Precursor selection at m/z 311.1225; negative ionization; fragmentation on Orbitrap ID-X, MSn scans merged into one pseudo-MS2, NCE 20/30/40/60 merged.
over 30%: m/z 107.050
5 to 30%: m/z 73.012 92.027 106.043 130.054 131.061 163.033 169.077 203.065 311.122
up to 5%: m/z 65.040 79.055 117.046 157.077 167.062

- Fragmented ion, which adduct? [M-H]-
- MONOISOTOPIC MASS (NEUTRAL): 312.1296
- What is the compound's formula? C18H20N2OS
- Assign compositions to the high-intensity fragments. 203.065 C11H11N2S-, 163.033 C8H7N2S-, 131.061 C8H7N2-, 130.054 C8H6N2-, 107.050 C7H7O-, 106.043 C7H6O-, 92.027 C6H4O-, 73.012 C3H5S-
- What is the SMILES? Cc1cccc(OCCCSCc2nc3ccccc3[nH]2)c1
